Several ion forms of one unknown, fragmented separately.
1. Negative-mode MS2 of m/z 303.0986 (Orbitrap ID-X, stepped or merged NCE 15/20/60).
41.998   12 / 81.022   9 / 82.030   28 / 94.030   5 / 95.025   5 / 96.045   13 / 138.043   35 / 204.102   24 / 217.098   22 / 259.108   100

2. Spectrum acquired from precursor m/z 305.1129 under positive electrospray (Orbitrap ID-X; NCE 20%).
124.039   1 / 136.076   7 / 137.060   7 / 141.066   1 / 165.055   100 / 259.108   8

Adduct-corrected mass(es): 304.1059 from 303.0986 as [M-H]-; 304.1056 from 305.1129 as [M+H]+.
{"formula": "C15H16N2O5", "fragments": "from the [M-H]- precursor, 259.108 C14H15N2O3-; 217.098 C12H13N2O2-; 138.043 C6H6N2O2-; 96.045 C5H6NO-; 82.030 C4H4NO-", "smiles": "COc1ccc(C(NC(=O)Cc2cc(C)on2)C(=O)O)cc1"}
